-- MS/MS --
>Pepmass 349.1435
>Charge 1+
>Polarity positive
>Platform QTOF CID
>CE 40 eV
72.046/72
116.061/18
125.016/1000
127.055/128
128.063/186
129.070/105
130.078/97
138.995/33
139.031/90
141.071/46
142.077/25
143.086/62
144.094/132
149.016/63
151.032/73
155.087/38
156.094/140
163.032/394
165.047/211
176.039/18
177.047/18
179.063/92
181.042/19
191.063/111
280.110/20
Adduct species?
[M+H]+
Which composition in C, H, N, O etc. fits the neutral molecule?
C17H21ClN4O2
Predicted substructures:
amide; benzene ring; aryl chloride
Annotation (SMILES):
O=C(CCn1ccnn1)NCC1(c2cccc(Cl)c2)CCOCC1
Compound:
N-{[4-(3-chlorophenyl)oxan-4-yl]methyl}-3-(1H-1,2,3-triazol-1-yl)propanamide
